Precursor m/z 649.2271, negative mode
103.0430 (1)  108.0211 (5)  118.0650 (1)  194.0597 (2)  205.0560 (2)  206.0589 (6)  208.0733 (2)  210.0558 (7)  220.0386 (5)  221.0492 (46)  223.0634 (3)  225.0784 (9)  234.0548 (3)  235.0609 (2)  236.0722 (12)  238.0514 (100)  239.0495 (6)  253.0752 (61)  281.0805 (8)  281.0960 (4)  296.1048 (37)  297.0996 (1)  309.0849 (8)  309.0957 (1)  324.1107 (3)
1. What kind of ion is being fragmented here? [2M-H]-
2. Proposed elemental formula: C16H15N5O3
3. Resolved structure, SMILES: COc1cccc(C(=O)Nc2cccc(-c3nnn[nH]3)c2)c1OC
4. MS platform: Bruker timsTOF Pro 2
5. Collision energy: 60 eV
6. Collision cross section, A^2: 249.3
